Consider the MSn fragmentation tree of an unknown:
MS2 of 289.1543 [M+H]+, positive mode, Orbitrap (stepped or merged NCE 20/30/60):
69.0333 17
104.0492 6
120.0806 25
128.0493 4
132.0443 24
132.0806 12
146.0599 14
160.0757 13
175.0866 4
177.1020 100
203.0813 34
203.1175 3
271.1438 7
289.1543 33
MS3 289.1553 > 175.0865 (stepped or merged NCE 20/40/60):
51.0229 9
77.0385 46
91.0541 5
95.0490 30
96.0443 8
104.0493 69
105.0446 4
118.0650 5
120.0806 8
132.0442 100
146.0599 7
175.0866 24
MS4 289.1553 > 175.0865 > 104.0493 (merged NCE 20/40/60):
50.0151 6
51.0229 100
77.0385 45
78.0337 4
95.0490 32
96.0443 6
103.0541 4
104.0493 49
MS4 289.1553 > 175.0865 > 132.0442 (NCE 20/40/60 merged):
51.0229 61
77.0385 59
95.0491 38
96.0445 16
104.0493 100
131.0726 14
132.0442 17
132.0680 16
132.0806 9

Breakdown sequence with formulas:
C16H21N2O3+ -(C6H10O2)-> C10H11N2O+ -(C3H5NO)-> C7H6N+
C16H21N2O3+ -(C6H10O2)-> C10H11N2O+ -(C2H5N)-> C8H6NO+
Which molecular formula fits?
C16H20N2O3
Top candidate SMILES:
CC1OCCC1C(=O)Nc1ccc2c(c1)C(=O)N(C)CC2
